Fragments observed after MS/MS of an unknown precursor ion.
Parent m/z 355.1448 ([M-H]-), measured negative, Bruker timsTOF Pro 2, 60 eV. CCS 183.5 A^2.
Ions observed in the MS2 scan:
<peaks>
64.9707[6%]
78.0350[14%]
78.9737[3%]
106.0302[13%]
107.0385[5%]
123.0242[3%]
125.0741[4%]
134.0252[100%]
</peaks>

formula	C15H24N4O4S
smiles	COc1ccc(NC(=O)CN2CCN(S(=O)(=O)N(C)C)CC2)cc1
